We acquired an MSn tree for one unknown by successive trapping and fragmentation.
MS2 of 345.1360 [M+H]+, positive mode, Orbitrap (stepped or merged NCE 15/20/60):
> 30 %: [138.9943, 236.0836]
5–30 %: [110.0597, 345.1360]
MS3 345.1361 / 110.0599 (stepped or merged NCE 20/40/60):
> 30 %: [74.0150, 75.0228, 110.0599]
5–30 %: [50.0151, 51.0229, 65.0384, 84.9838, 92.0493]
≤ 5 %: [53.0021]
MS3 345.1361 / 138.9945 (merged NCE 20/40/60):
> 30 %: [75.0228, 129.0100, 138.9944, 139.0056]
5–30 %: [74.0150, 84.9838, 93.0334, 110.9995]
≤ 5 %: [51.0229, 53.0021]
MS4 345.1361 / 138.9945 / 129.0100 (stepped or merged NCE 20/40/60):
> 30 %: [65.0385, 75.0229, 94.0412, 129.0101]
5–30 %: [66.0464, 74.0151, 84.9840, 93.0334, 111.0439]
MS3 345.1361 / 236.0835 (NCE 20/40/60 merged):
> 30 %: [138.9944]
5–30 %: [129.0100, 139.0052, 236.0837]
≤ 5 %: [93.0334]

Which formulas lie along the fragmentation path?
C19H22ClN2O2+, minus C13H14ClNO gives C6H8NO+
C19H22ClN2O2+, minus C12H18N2O gives C7H4ClO+
C19H22ClN2O2+, minus C6H7NO gives C13H15ClNO+
{"formula": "C19H21ClN2O2", "smiles": "Cc1cccnc1OCC1CCN(C(=O)c2ccccc2Cl)CC1"}
